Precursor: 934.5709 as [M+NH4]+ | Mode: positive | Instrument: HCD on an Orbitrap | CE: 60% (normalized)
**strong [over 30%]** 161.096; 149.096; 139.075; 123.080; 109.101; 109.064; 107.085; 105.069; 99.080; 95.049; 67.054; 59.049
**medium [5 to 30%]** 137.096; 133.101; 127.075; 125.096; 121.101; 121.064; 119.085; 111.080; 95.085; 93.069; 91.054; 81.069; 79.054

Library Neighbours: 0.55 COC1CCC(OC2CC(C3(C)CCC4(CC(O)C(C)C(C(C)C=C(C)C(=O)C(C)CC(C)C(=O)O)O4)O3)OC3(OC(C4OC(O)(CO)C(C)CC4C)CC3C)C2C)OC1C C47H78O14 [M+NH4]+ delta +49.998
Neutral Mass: 916.5396
Formula: C47H80O17
Fragments: 109.101 C8H13+; 109.064 C7H9O+; 59.049 C3H7O+
Np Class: Polyketides > Polyethers
Smiles: COC1CC(OC2CC(C3OC(C)(O)C(C)CC3C)OC2C2(C)CCC(C3(C)CCC4(CC(O)C(C)C(C(C)C5OC(O)(CC(=O)O)C(C)C(OC)C5OC)O4)O3)O2)OC(C)C1OC
Name: Maduramicin
